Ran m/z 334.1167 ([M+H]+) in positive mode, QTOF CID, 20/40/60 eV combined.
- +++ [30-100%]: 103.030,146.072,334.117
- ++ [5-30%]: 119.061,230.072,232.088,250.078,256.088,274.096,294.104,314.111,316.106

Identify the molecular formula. C17H14F3N3O. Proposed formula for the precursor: C17H15F3N3O+. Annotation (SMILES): N#Cc1ccc(N2CCOC(c3ccccc3C(F)(F)F)C2)nc1. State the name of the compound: 6-{2-[2-(trifluoromethyl)phenyl]morpholin-4-yl}pyridine-3-carbonitrile.
